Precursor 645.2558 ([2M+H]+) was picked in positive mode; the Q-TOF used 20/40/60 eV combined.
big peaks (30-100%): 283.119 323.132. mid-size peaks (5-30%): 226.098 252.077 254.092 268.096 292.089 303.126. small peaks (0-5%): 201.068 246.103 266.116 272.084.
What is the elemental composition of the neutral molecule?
C15H16F2N4O2
SMILES:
CNC(=O)c1ccc(C)c(NC(=O)c2cn(C)nc2C(F)F)c1
